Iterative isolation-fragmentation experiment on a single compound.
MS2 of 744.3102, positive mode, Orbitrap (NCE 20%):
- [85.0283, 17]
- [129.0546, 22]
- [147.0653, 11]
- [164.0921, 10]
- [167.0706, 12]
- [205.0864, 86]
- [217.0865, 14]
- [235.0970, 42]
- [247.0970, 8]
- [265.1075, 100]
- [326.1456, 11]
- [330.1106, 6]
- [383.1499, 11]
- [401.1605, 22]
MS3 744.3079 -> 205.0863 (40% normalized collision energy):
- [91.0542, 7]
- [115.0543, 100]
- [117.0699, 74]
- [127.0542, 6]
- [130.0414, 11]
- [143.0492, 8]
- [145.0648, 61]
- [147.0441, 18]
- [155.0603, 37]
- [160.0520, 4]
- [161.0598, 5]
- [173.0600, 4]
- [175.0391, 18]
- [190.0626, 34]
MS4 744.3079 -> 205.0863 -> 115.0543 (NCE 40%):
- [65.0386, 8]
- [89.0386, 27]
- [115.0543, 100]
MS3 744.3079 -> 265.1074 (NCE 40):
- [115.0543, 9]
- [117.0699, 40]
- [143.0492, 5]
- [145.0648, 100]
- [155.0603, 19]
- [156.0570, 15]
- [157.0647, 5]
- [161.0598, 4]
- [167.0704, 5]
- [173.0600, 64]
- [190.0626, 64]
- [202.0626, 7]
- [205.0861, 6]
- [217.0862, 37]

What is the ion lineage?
C34H50NO17+ -(C22H37NO14)-> C12H13O3+ -(C3H6O3)-> C9H7+
C34H50NO17+ -(C20H33NO12)-> C14H17O5+
adduct	[M+NH4]+
formula	C34H46O17
class	Lignans, neolignans and related compounds > Lignan glycosides
smiles	COc1cc(C2OCC3C(c4cc(OC)c(OC5OC(CO)C(O)C(O)C5OC5OC(C)C(O)C(O)C5O)c(OC)c4)OCC23)cc(OC)c1O
